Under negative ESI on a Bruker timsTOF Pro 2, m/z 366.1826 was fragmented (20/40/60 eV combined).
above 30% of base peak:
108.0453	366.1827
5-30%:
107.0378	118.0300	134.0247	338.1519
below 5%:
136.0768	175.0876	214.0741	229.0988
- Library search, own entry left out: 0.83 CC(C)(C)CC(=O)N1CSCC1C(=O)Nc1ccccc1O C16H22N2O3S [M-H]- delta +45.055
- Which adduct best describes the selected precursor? [M-H]-
- Composition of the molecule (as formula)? C21H25N3O3
- In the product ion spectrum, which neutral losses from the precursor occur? C2H4 (ethylene) to 338.1519
- RDB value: 11
- Output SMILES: CCOc1ccccc1NC(=O)C(C)Nc1cccc(N2CCCC2=O)c1
- Which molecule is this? N-(2-ethoxyphenyl)-2-{[3-(2-oxopyrrolidin-1-yl)phenyl]amino}propanamide
